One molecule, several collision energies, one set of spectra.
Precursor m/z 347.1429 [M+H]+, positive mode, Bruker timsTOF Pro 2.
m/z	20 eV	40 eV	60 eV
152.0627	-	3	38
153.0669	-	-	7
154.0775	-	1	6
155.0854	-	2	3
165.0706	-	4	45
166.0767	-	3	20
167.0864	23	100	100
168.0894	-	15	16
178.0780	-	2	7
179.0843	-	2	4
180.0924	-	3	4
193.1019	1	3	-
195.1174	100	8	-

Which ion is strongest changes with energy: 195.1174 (C15H15+) at the low end, 167.0864 (C13H11+) at the high end.
1. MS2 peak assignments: 195.1174 C15H15+, 167.0864 C13H11+, 165.0706 C13H9+, 152.0627 C12H8+
2. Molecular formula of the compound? C18H22N2O3S
3. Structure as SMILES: CNS(=O)(=O)CC(=O)NC(C)Cc1ccc(-c2ccccc2)cc1
